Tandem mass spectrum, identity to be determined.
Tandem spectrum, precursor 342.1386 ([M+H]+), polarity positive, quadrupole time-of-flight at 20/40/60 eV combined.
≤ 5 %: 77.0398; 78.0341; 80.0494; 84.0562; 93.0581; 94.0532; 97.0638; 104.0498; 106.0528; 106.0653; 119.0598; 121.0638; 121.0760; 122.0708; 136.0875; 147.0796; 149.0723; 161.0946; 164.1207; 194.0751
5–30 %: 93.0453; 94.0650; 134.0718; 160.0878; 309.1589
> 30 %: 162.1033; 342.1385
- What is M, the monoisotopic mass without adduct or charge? 341.1310
- Assign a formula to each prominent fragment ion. 162.1033 C9H12N3+; 134.0718 C7H8N3+; 93.0453 C5H5N2+
- What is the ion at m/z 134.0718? C7H8N3+
- To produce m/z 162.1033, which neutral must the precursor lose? C8H8N2OS
- Motif-indicating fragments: 77.0398 = phenyl
- What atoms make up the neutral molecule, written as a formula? C17H19N5OS
- Total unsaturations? 11
- Structure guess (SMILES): COc1ccc2nc(SCc3nnc(C4CC4)n3C3CC3)[nH]c2c1
